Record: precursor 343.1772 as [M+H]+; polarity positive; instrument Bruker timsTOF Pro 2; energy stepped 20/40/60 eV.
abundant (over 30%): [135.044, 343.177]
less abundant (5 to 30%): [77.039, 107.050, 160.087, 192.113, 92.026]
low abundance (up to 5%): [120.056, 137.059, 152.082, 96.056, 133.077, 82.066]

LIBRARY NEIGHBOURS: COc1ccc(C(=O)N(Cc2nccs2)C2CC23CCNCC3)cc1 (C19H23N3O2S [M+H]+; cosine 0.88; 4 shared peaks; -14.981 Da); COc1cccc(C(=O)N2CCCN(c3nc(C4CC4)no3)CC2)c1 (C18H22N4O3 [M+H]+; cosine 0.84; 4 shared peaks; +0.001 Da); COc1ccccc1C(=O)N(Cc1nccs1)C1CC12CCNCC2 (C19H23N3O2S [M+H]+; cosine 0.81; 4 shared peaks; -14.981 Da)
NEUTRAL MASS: 342.1692
CANDIDATE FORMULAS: C12H28Cl2N6O (-0.7 ppm), C18H22N4O3 (+2.1 ppm), C11H27N4O6P (+9.1 ppm); 47 CHNOPSFCl formulas within 10 ppm
FORMULA: C18H22N4O3
FRAGMENTS: 135.044 C8H7O2+; 107.050 C7H7O+; 77.039 C6H5+
DIAGNOSTIC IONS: 135.044 = methylenedioxybenzyl or methoxybenzoyl, 77.039 = phenyl
GROUPS: amide, methoxy, benzene ring, pyrrolidine, pyrimidine
SMILES: COc1ccc(C(=O)NCC2CC(OC)CN2c2ccncn2)cc1
NAME: 4-methoxy-N-{[(2S,4S)-4-methoxy-1-(pyrimidin-4-yl)pyrrolidin-2-yl]methyl}benzamide
